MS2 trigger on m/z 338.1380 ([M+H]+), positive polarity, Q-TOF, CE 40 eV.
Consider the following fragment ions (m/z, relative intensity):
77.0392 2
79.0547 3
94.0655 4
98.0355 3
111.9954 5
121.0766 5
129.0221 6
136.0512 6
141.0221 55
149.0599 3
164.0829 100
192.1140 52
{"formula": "C15H20ClN5O2", "groups": "alcohol; aniline nitrogen; pyridine; aryl chloride", "smiles": "CCn1c(C2CC(O)C(CNc3ncccc3Cl)C2)n[nH]c1=O"}
